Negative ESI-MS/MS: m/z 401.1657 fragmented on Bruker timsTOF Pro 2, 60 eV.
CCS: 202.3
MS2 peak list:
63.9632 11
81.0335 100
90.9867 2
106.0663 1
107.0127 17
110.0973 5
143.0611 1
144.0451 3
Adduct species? [M-H]-
So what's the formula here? C20H26N4O3S
Any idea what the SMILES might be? C1N(C(=O)Nc2cnn(Cc3ccccc3)c2)CCS(=O)(=O)C12CCCCC2
